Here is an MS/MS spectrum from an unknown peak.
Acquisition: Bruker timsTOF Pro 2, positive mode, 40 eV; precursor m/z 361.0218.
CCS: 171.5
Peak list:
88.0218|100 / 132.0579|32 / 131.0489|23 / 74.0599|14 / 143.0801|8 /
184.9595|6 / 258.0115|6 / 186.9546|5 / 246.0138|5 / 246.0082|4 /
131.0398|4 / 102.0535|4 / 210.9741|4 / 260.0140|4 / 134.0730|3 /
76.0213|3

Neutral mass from [M+H]+: 361.0218 - 1.0073 = 360.0145 Da.
Allowing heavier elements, C13H17BrN2O3S fits at +0.6 ppm (RDBE 6).
The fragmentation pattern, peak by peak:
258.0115 C10H13BrNO2+, loss of C3H5NOS
246.0138 C9H13BrNO2+, loss of C4H5NOS
184.9595 C7H6BrO+, loss of C6H12N2O2S
143.0801 C6H11N2O2+, loss of C7H7BrOS
132.0579 C9H8O+, loss of C4H10BrN2O2S
131.0489 C9H7O+, loss of C4H11BrN2O2S
131.0398 C5H9NOS+, loss of C8H9BrNO2
88.0218 C3H6NS+, loss of C10H12BrNO3
74.0599 C3H8NO+, loss of C10H10BrNO2S
Bond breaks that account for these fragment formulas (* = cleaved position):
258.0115 *C(=O)NCC(*)COc1ccccc1Br
246.0138 *NCC(O)COc1ccccc1Br
184.9595 *COc1ccccc1Br
88.0218 *C1CSCN1
Final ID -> O=C(NCC(O)COc1ccccc1Br)C1CSCN1 | C13H17BrN2O3S
